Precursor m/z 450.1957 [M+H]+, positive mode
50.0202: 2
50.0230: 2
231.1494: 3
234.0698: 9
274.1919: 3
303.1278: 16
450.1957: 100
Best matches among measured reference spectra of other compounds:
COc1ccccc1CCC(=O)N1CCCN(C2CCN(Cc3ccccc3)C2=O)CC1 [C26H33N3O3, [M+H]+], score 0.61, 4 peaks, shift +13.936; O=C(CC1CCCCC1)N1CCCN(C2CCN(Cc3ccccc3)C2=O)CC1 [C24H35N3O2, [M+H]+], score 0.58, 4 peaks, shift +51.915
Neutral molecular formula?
C24H27N5O2S
PRECURSOR_FORMULA:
C24H28N5O2S+
Top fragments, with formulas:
303.1278 C15H19N4OS+, 274.1919 C16H24N3O+, 234.0698 C11H12N3OS+, 231.1494 C14H19N2O+
What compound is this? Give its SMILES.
O=C1C(N2CCCN(C(=O)c3cc(-c4cccs4)[nH]n3)CC2)CCN1Cc1ccccc1
Which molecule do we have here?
1-BENZYL-3-{4-[3-(THIOPHEN-2-YL)-1H-PYRAZOLE-5-CARBONYL]-1,4-DIAZEPAN-1-YL}PYRROLIDIN-2-ONE
MS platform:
Orbitrap ID-X
Energy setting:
NCE 20
